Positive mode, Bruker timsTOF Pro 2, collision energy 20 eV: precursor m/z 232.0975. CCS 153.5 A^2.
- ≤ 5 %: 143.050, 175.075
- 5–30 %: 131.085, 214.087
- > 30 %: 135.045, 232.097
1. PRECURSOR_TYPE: [M+H-CH3OH]+
2. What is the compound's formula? C14H17NO4
3. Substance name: 3-[(2-cyclopropyl-2-methoxyacetamido)methyl]benzoic acid
4. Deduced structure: C1CC1C(OC)C(=O)NCc1cccc(C(=O)O)c1
